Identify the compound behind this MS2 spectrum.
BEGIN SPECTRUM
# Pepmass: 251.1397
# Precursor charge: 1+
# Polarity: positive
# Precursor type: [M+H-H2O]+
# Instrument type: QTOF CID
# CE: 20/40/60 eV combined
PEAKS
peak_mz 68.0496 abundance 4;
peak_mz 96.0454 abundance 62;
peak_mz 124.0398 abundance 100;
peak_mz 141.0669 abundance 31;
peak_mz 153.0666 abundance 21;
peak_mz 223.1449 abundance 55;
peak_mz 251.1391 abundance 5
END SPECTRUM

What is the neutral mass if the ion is [M+H-H2O]+? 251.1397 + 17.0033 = 268.1430 Da.
Formula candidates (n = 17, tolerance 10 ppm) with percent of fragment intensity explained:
C10H21FN2O5 -1.7 ppm, 1%
C13H20N2O4 +2.5 ppm, 66%
C8H21ClN6O2 +5.7 ppm, 9%
C7H21N6O3P +6.4 ppm, 36%
We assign C13H20N2O4, which fits the MS/MS peaks best (+2.5 ppm; RDBE = 5).
Product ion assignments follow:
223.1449 C12H19N2O2+, loss of carbon monoxide (CO)
153.0666 C7H9N2O2+, loss of C6H10O
141.0669 C6H9N2O2+, loss of C7H10O
124.0398 C6H6NO2+, loss of C7H13NO
96.0454 C5H6NO+, loss of C8H13NO2
68.0496 C4H6N+, loss of C9H13NO3
Fragment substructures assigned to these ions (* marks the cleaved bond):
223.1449 *C(CC)(CC)CNC(=O)c1oc(C)nc1C
153.0666 *CNC(=O)c1oc(C)nc1C
141.0669 *NC(=O)c1oc(C)nc1C
124.0398 *C(=O)c1oc(C)nc1C
Structure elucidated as CCC(CC)(CNC(=O)c1oc(C)nc1C)C(=O)O; its formula is C13H20N2O4.
